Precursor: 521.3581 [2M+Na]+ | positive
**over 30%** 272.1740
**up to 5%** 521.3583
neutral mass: 249.1841
formula: C14H23N3O
fragments: 272.1740 C14H23N3NaO+
instrument: Bruker timsTOF Pro 2
collision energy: 20 eV
ccs: 234.4
